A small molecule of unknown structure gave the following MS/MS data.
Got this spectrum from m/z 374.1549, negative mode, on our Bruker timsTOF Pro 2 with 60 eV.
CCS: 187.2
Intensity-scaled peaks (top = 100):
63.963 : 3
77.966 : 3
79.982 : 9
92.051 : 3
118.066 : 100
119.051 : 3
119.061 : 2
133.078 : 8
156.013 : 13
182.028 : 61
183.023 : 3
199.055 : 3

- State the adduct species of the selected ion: [M-H]-
- Formula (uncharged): C19H25N3O3S
- Structural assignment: Cc1ccc(CN(C)C(=O)NC(C)c2ccc(S(N)(=O)=O)cc2)c(C)c1
